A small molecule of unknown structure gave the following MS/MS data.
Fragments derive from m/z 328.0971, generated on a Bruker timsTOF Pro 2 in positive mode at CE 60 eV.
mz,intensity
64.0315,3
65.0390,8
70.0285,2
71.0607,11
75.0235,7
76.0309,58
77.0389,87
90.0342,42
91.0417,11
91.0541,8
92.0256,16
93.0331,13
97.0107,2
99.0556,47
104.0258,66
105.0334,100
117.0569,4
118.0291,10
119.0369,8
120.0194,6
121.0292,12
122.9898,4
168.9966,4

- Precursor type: [M+H]+
- Give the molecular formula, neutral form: C13H17N3O5S
- Can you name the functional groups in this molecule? amide, lactam, sulfonamide, benzene ring, piperazine
- What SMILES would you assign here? CCONC(=O)c1cccc(S(=O)(=O)N2CCNC(=O)C2)c1
